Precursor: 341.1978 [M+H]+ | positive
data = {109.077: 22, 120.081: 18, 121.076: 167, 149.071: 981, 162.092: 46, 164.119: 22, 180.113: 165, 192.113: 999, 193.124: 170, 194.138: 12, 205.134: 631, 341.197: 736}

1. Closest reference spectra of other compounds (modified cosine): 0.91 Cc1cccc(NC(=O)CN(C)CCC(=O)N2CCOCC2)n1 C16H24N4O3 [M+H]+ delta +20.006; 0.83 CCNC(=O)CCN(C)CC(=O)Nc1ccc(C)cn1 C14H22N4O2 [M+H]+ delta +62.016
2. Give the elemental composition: C19H24N4O2
3. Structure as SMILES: c1(C)ccccc1NC(=O)CCN(C)CC(=O)Nc1ccc(C)cn1
4. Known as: 3-[methyl({[(5-methylpyridin-2-yl)carbamoyl]methyl})amino]-N-(2-methylphenyl)propanamide
5. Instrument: Bruker timsTOF Pro 2
6. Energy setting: 20 eV
7. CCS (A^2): 182.5
